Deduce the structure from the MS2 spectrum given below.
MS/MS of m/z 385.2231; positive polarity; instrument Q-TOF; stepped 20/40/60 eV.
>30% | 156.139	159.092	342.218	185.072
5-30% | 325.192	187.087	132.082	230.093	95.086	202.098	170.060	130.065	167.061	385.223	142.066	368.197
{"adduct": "[M+H]+", "formula": "C21H28N4O3", "smiles": "NC(=O)NC(Cc1c[nH]c2ccccc12)C(=O)N1CCOC2(CCCCC2)C1"}
